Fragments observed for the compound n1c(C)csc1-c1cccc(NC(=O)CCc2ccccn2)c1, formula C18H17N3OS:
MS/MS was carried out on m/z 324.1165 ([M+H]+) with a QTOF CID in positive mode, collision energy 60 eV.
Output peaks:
77.0394 3
78.0345 27
79.0550 2
106.0657 100
117.0579 3
134.0604 10
CCS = 184.4
